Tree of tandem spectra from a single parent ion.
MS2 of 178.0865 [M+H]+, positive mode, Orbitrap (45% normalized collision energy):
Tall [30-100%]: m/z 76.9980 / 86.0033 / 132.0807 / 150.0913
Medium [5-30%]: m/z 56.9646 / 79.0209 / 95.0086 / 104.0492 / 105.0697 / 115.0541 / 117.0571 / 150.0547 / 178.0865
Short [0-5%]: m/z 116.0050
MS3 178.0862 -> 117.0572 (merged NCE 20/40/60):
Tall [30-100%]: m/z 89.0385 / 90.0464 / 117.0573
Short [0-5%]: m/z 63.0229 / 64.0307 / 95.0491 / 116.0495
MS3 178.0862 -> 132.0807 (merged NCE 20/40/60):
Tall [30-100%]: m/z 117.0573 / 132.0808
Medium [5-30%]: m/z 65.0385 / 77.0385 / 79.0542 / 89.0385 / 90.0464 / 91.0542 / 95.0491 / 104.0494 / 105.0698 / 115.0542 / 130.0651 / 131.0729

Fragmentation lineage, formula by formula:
C10H12NO2+ -(C2H5O2)-> C8H7N+
C10H12NO2+ -(CH2O2)-> C9H10N+
- Composition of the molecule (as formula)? C10H11NO2
- Predicted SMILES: n1c(C(=O)O)ccc2c1CCCC2
- Name: 5,6,7,8-tetrahydroquinoline-2-carboxylic acid
